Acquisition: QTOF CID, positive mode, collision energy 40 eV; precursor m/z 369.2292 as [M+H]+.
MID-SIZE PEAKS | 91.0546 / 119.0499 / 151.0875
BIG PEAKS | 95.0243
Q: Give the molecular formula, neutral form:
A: C21H28N4O2
Q: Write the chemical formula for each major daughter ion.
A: 151.0875 C8H11N2O+; 119.0499 C8H7O+; 95.0243 C4H3N2O+; 91.0546 C7H7+
Q: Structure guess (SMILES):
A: Cc1ccccc1C(=O)NC1CCN(C(=O)c2cnn(C(C)(C)C)c2)CC1
